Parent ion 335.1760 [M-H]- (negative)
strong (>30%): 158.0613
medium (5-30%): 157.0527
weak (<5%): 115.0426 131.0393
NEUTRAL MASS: 336.1838
FORMULA: C21H24N2O2
RDBE: 11
SMILES: CCC(c1cccc(OC)c1)N(C)Cc1cc2ccccc2c(=O)[nH]1
NAME: 3-({[1-(3-methoxyphenyl)propyl](methyl)amino}methyl)-1,2-dihydroisoquinolin-1-one
INSTRUMENT: Bruker timsTOF Pro 2
COLLISION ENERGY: 40 eV
CCS: 181.9
